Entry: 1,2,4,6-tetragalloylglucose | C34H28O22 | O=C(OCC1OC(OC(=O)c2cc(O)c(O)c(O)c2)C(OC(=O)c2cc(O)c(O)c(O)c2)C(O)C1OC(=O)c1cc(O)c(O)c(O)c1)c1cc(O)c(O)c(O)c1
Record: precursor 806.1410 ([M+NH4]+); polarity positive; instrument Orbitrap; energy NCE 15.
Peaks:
**dominant [> 30 %]** 153.0183 [C7H5O4+]
**intermediate [5–30 %]** 261.0403	279.0511	305.0308	449.0745	619.0969
**minor [≤ 5 %]** 237.0402 [C11H9O6+]
